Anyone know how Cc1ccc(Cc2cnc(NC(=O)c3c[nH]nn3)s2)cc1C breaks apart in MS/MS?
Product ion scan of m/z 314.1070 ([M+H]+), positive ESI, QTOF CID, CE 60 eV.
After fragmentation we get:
mass	Abund (%)	assignment
91.0556	46	C7H7+
96.0202	20	C3H2N3O+
103.0555	9	C8H7+
104.0627	11	C8H8+
115.0549	13
117.0707	16	C9H9+
119.0864	100	C9H11+
128.0626	20
129.0703	17
141.0705	11
142.0769	10
143.0840	10
144.0868	10
160.0350	10
175.0582	18
186.0381	9	C11H8NS+
Ion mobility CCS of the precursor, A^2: 179.7
